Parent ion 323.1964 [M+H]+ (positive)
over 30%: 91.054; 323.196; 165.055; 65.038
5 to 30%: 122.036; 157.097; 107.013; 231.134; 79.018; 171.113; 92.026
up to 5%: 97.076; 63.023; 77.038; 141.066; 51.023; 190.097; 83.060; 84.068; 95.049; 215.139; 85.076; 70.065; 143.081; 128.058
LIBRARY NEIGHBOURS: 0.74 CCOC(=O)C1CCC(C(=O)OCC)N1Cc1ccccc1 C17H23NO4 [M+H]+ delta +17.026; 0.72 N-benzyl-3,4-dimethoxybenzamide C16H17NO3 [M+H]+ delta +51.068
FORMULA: C17H26N2O4
FRAGMENTS: 231.134 C10H19N2O4+; 157.097 C7H13N2O2+; 91.054 C7H7+; 79.018 C5H3O+; 65.038 C5H5+
SMILES: CCOC(=O)N1CCN(CC(O)COCc2ccccc2)CC1
INSTRUMENT: Orbitrap ID-X, MSn scans merged into one pseudo-MS2
COLLISION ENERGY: merged NCE 20/30/40/45/60
